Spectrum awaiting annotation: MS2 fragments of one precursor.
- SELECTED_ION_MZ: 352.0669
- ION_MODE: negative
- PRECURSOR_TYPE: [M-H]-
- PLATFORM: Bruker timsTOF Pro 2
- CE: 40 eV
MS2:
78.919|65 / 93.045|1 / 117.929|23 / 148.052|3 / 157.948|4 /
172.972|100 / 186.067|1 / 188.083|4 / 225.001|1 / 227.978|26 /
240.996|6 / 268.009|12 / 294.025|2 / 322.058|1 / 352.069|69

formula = C15H20BrN3O2
smiles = CCc1n[nH]c(C(=O)N2CC3(CCCO3)C2C2CC2)c1Br
